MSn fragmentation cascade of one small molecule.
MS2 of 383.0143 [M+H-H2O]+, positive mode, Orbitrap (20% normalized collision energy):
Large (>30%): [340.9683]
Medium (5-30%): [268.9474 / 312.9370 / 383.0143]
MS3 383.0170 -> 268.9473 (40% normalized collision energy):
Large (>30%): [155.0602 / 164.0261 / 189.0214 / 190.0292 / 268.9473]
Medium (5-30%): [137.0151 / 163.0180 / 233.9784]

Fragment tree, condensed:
C16H17BrClN2O2+ -(C6H10O2)-> C10H7BrClN2+
Molecular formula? C16H18BrClN2O3. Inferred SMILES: Clc1ccc(C(O)c2c(C(=O)OCC)nc(Br)n2C(C)C)cc1.
